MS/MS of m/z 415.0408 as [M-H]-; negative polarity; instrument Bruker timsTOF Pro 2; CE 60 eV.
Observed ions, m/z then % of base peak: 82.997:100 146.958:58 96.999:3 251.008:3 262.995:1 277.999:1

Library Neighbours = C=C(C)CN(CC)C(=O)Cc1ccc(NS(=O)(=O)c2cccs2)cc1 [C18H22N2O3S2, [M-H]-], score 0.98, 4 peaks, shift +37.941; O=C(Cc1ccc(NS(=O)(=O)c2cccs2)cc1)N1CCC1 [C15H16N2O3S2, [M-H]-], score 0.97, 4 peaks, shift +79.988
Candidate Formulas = C17H15F3N2O3S2 (+1.1 ppm), C16H23Cl2FO3S2 (+7.5 ppm), C16H15ClF2N4O3S (-9.8 ppm); 308 CHNOPSFCl formulas within 10 ppm
Formula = C17H15F3N2O3S2
Fragments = 146.958 C4H3O2S2-
Smiles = C#CCN(CC(F)(F)F)C(=O)Cc1ccc(NS(=O)(=O)c2cccs2)cc1
